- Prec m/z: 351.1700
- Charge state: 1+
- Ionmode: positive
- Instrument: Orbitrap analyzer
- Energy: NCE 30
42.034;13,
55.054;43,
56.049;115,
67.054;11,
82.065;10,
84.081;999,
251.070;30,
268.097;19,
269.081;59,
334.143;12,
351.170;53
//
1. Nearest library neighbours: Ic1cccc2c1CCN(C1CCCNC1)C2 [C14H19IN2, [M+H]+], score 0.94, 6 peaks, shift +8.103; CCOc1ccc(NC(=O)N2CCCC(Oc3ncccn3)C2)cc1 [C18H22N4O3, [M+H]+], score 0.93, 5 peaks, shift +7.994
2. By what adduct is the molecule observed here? [M+H]+
3. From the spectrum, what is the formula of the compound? C21H22N2O3
4. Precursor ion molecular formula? C21H23N2O3+
5. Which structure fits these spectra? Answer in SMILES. C1CC(NC(=O)c2cc3cccc(-c4ccccc4OC)c3o2)CCN1
6. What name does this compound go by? 7-(2-methoxyphenyl)-N-(piperidin-4-yl)-1-benzofuran-2-carboxamide
